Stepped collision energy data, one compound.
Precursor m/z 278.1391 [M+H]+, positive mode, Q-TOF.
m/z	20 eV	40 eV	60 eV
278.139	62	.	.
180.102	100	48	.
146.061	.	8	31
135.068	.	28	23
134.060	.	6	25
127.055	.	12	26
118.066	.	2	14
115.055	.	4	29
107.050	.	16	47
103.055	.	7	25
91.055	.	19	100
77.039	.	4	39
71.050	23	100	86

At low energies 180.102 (C10H14NO2+) dominates the spectrum; 91.055 (C7H7+) does so at high energies.
Composition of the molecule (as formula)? C15H19NO4. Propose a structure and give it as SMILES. O=C(C1CCCO1)N1CCOC(c2cccc(O)c2)C1. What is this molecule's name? 3-{4-[(2R)-oxolane-2-carbonyl]morpholin-2-yl}phenol.
